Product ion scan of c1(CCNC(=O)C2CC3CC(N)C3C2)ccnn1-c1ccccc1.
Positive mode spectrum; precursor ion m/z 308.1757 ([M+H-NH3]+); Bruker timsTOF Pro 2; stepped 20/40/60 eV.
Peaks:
[308.176, 0.99] C19H22N3O+;[214.097, 0.07] C12H12N3O+;[188.119, 0.34] C11H14N3+;[171.092, 1.00] C11H11N2+;[159.092, 0.12] C10H11N2+;[156.068, 0.04] C10H8N2+;[144.081, 0.13] C10H10N+;[143.076, 0.04];[130.066, 0.13] C9H8N+;[127.054, 0.03];[121.065, 0.15] C8H9O+;[118.065, 0.03] C8H8N+;[117.071, 0.05];[117.057, 0.04] C8H7N+;[116.049, 0.03] C8H6N+;[104.050, 0.06] C7H6N+;[93.070, 0.25] C7H9+;[91.055, 0.23] C7H7+;[78.047, 0.02] C6H6+;[77.039, 0.41] C6H5+
